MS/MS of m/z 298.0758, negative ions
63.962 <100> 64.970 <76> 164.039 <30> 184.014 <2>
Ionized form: [M-H]-. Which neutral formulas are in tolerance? C13H17NO5S (+1.1 ppm), C13H15ClFN3O2 (-2.0 ppm), C15H14N3O2P (+2.4 ppm), C14H10FN5O2 (+4.1 ppm); 18 CHNOPSFCl formulas within 5 ppm. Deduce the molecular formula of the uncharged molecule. C13H17NO5S. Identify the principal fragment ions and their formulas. 164.039 C5H10NO3S-; 64.970 HO2S-; 63.962 O2S-. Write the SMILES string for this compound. Cc1c(C(=O)O)cccc1S(=O)(=O)N1CCOC(C)C1. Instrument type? Orbitrap ID-X. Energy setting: NCE 60.
